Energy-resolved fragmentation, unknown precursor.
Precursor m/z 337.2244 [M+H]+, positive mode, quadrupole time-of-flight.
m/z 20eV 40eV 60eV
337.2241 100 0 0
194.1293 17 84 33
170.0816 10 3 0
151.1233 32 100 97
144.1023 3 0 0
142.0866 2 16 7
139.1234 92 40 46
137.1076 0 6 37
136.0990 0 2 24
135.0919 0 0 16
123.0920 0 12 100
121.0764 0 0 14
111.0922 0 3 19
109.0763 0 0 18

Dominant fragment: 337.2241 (C17H29N4O3+) at low energy, 123.0920 (C7H11N2+) at high energy.
- MS2 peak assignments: 194.1293 C10H16N3O+; 151.1233 C9H15N2+; 142.0866 C7H12NO2+; 139.1234 C8H15N2+; 137.1076 C8H13N2+; 135.0919 C8H11N2+; 123.0920 C7H11N2+; 121.0764 C7H9N2+
- Deduce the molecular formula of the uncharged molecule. C17H28N4O3
- Candidate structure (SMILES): CCc1nn(C)c(CC)c1CNC(=O)N1CCCC(C(=O)OC)C1
